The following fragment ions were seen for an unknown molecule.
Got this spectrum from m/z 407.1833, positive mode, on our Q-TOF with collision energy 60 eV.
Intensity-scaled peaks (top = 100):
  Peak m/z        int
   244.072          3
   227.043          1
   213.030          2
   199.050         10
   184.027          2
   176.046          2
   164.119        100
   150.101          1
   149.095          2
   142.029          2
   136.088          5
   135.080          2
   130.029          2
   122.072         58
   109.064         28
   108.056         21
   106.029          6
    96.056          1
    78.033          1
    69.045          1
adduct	[M+H]+
formula	C21H22N6O3
smiles	Cc1noc2nc(-c3ccco3)cc(C(=O)NCCc3nnc4n3CCCCC4)c12
